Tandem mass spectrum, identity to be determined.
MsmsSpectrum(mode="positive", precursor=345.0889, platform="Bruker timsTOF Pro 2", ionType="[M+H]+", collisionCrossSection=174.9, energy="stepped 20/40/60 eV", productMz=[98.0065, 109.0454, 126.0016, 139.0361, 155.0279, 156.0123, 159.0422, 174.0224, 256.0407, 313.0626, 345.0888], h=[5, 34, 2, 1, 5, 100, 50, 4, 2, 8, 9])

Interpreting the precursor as [M+H]+ gives M = 345.0889 - 1.0073, i.e. 344.0816 Da.
10 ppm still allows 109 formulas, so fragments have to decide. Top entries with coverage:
C10H13FN8O3S +0.3 ppm, 100%
C17H13FN2O5 +2.2 ppm, 99%
C15H15F3N2O2S +2.9 ppm, 100%
Fragment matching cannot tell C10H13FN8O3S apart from C15H15F3N2O2S; the correct formula is C15H15F3N2O2S (+2.9 ppm, RDBE 8).
Assigned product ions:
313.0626 C14H12F3N2OS+, loss of methanol (CH4O)
159.0422 C8H6F3+, loss of C7H10N2O2S
156.0123 C6H6NO2S+, loss of C9H10F3N
155.0279 C6H7N2OS+, loss of C9H9F3O
Interpreted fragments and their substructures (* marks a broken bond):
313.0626 *Cc1nc(C(=O)N(C)C(c2ccccc2)C(F)(F)F)cs1
159.0422 *C(c1ccccc1)C(F)(F)F
156.0123 *C(=O)c1csc(COC)n1
155.0279 *Cc1nc(C(=O)N(*)C)cs1
Final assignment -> 2-(methoxymethyl)-N-methyl-N-(2,2,2-trifluoro-1-phenylethyl)-1,3-thiazole-4-carboxamide, C15H15F3N2O2S, c1(C(=O)N(C)C(c2ccccc2)C(F)(F)F)csc(COC)n1
